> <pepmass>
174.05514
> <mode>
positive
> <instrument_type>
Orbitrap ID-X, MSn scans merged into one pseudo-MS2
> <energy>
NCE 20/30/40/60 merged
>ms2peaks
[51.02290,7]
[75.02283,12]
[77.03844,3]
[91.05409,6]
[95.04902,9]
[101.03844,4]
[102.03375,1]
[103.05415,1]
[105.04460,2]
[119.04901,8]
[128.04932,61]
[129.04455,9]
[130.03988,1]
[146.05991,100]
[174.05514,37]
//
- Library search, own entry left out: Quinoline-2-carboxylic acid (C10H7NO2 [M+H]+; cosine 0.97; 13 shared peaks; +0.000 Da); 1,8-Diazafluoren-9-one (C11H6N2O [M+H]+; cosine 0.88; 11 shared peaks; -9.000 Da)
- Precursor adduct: [M+H]+
- Neutral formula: C10H7NO2
- Give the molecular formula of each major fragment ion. 146.05991 C9H8NO+; 128.04932 C9H6N+
- Is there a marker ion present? 77.03844 = phenyl
- RDBE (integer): 8
- Proper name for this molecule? Isoquinoline-1-carboxylic acid
- Inferred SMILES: O=C(O)c1nccc2ccccc12
